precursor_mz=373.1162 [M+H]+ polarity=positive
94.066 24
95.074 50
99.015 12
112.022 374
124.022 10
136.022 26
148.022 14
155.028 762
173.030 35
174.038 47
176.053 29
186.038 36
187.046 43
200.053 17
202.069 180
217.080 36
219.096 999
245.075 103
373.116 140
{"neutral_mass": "372.1079", "formula": "C18H20N4OS2", "smiles": "O=C(NCCc1nccs1)N1CCC(c2nc3ccccc3s2)CC1", "name": "4-(1,3-benzothiazol-2-yl)-N-[2-(1,3-thiazol-2-yl)ethyl]piperidine-1-carboxamide", "instrument": "Bruker timsTOF Pro 2", "collision_energy": "stepped 20/40/60 eV", "ccs": "185.4"}
